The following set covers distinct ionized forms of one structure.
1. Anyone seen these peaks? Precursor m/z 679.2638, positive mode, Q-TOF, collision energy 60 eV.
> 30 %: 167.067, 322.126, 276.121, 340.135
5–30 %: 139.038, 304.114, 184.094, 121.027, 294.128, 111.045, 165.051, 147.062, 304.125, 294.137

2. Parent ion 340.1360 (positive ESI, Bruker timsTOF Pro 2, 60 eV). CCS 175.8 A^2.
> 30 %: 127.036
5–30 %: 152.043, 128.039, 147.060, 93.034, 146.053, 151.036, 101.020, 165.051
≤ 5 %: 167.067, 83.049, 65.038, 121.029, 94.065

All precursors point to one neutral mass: 339.1283 from 679.2638 as [2M+H]+; 339.1287 from 340.1360 as [M+H]+.
{"formula": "C17H19F2NO4", "fragments": "from the [2M+H]+ precursor, 340.135 C17H20F2NO4+; 304.114 C17H16F2NO2+; 184.094 C10H12F2N+; 167.067 C10H9F2+; 139.038 C7H7O3+", "smiles": "O=C(C1=CC(O)C(O)C(O)C1)N1CC(Cc2ccc(F)c(F)c2)C1"}
